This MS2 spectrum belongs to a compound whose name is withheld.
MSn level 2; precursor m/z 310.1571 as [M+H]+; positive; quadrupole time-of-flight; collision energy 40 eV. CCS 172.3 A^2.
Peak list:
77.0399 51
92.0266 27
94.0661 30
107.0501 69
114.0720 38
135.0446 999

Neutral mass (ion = [M+H]+): 310.1571 - 1.0073 = 309.1498 Da.
How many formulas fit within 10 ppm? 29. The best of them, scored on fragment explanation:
C8H20FN9OS +0.9 ppm, 100%
C15H20FN3O3 +3.1 ppm, 100%
C11H19N9S +4.6 ppm, 97%
C18H19N3O2 +6.8 ppm, 97%
Parsimony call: C15H20FN3O3 (+3.1 ppm, RDBE 7) beats C8H20FN9OS, which covers the fragments equally but needs more heteroatom kinds.
Given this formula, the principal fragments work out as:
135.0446 C8H7O2+, loss of C7H14FN3O; methylenedioxybenzyl or methoxybenzoyl
114.0720 C6H9FN+, loss of C9H12N2O3
Cleaved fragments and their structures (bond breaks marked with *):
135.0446 *C(=O)c1ccc(OC)cc1
114.0720 *CC1CC(F)CN1C*
So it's COc1ccc(C(=O)NCC2CC(F)CN2CC(N)=O)cc1, which fits C15H20FN3O3.
